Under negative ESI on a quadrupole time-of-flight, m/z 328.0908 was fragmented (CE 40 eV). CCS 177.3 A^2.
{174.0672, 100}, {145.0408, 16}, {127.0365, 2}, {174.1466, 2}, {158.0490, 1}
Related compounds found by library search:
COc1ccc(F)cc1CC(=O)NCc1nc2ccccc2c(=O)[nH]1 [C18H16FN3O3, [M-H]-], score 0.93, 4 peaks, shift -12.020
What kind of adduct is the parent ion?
[M-H]-
Neutral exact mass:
329.0976
Molecular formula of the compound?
C17H13F2N3O2
Fragment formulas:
174.0672 C9H8N3O-; 145.0408 C8H5N2O-
2D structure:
c1(CC(=O)NCc2nc3ccccc3c(=O)[nH]2)ccc(F)c(F)c1
